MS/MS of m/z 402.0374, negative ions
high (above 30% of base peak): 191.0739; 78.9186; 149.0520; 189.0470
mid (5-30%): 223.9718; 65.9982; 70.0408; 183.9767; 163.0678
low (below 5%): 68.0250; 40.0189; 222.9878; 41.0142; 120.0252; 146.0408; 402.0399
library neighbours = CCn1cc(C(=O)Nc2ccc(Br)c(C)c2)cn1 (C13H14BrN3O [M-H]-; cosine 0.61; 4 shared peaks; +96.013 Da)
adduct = [M-H]-
neutral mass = 403.0444
formula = C17H15BrFN5O
groups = amide, benzene ring, aryl fluoride, aryl bromide
smiles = Cc1ccc(NC(=O)c2nnn(Cc3ccc(F)cc3)c2N)c(Br)c1
instrument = Orbitrap ID-X
collision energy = 30% (normalized)
